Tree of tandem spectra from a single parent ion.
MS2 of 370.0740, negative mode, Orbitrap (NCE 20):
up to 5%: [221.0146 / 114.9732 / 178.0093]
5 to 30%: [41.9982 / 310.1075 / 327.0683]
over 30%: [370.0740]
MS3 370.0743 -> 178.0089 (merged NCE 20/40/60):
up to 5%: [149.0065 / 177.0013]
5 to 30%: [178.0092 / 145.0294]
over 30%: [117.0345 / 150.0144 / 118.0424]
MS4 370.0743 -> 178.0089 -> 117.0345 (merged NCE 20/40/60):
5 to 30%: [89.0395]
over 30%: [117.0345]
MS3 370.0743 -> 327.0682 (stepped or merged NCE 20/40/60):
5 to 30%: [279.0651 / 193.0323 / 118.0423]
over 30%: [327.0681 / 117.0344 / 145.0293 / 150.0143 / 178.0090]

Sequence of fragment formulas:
C19H16NO5S- -(C10H10NO3)-> C9H6O2S- -(CHOS)-> C8H5O-
C19H16NO5S- -(CHNO)-> C18H15O4S-
{"adduct": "[M-H]-", "formula": "C19H17NO5S", "smiles": "COc1cccc(C(=O)COc2ccc(CC3SC(=O)NC3=O)cc2)c1"}
